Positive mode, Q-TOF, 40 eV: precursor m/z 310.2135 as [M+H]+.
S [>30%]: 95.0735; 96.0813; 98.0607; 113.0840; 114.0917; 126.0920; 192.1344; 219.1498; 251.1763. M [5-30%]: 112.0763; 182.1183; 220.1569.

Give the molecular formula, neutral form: C16H27N3O3
Translate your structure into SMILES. CNC(=O)C1(COC)CCCN1Cc1cc(C(C)(C)C)on1
Q: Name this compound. 1-[(5-tert-butyl-1,2-oxazol-3-yl)methyl]-2-(methoxymethyl)-N-methylpyrrolidine-2-carboxamide
